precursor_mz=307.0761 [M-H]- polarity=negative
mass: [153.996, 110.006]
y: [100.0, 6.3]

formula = C14H16N2O4S
smiles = CCCCN1C(=O)CC(Sc2ncccc2C(=O)O)C1=O
instrument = Orbitrap ID-X
collision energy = NCE 20%
